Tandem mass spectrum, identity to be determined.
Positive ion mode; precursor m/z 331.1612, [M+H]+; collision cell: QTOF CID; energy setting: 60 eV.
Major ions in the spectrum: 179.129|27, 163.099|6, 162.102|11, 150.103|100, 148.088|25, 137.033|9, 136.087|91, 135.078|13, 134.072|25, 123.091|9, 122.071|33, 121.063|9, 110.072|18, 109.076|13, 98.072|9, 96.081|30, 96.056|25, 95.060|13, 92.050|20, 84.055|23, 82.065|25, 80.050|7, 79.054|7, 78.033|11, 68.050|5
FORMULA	C12H17F3N8
SMILES	Cc1nc(C2CCCCN2Cc2nnnn2CC(F)(F)F)n[nH]1
NAME	2-(5-methyl-1H-1,2,4-triazol-3-yl)-1-{[1-(2,2,2-trifluoroethyl)-1H-1,2,3,4-tetrazol-5-yl]methyl}piperidine
